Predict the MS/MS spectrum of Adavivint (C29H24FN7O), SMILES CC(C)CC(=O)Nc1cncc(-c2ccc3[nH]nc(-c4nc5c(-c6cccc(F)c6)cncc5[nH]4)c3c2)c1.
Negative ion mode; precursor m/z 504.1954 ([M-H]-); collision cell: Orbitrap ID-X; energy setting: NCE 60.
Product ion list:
> 30 %: [364.111,391.122,392.125 [C22H14N7O-],476.188]
5–30 %: [390.118,419.128,432.126,504.194 [C29H23FN7O-]]
